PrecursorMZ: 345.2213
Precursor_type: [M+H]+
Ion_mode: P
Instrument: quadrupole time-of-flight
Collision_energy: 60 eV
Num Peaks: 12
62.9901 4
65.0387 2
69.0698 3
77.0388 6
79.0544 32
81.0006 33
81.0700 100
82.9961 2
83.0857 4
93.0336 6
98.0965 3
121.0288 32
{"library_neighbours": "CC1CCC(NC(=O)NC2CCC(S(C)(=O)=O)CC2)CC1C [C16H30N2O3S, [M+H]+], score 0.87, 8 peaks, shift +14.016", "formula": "C17H32N2O3S", "precursor_ion": "C17H33N2O3S+", "fragments": "81.0700 C6H9+; 81.0006 CH5O2S+; 79.0544 C6H7+", "smiles": "N(C(=O)NCC1CCCCC1CC)C1CCC(S(C)(=O)=O)CC1"}
